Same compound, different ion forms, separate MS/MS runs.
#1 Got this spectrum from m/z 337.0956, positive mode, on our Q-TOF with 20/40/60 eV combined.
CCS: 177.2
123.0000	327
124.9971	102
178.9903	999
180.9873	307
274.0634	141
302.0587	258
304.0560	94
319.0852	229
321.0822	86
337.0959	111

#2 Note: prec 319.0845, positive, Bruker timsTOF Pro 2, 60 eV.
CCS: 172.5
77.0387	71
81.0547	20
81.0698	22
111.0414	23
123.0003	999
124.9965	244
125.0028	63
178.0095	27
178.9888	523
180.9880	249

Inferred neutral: 336.0883 from 337.0956 as [M+H]+, 336.0878 from 319.0845 as [M+H-H2O]+
1. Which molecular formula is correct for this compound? C16H17ClN2O4
2. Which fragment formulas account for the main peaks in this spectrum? from the [M+H]+ precursor, 319.0852 C16H16ClN2O3+, 302.0587 C16H13ClNO3+, 274.0634 C15H13ClNO2+, 178.9903 C9H4ClO2+, 123.0000 C7H4Cl+
3. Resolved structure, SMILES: o1c(C(=O)N2CCCC(O)(CC(N)=O)C2)cc2cc(Cl)ccc12
4. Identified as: 2-[1-(5-chloro-1-benzofuran-2-carbonyl)-3-hydroxypiperidin-3-yl]acetamide
